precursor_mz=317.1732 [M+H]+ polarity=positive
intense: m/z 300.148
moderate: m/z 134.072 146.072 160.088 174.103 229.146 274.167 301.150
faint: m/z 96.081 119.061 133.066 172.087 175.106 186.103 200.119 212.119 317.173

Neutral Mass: 316.1648
Candidate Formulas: C12H21FN6O3 (0.0 ppm), C15H20N6O2 (+3.6 ppm), C19H24O4 (-4.9 ppm), C12H24ClF3N4 (+5.6 ppm), C10H21ClN10 (+6.3 ppm); 30 CHNOPSFCl formulas within 10 ppm
Formula: C15H20N6O2
Precursor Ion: C15H21N6O2+
Fragments: 300.148 C15H18N5O2+, 274.167 C14H20N5O+, 229.146 C13H17N4+, 174.103 C10H12N3+, 160.088 C9H10N3+, 146.072 C8H8N3+, 134.072 C7H8N3+, 119.061 C7H7N2+
Smiles: NC(=O)NC(=O)CN1CCCN(c2nc3ccccc3[nH]2)CC1
Instrument: Bruker timsTOF Pro 2
Collision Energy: stepped 20/40/60 eV
Ccs: 169.6
